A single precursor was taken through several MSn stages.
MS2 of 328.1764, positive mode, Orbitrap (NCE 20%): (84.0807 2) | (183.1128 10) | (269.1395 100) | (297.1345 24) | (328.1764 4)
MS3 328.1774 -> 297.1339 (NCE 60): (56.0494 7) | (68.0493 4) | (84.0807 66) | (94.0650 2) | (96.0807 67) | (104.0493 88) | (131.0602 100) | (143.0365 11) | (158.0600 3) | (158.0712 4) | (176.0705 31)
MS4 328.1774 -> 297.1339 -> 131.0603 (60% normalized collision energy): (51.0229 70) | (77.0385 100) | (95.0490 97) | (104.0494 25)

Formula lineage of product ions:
C17H22N5O2+ -(CH5N)-> C16H17N4O2+ -(C8H10N2O2)-> C8H7N2+
ADDUCT: [M+H]+
FORMULA: C17H21N5O2
SMILES: CNC(=O)C1CCCCN1C(=O)Cn1cnc(-c2ccccc2)n1
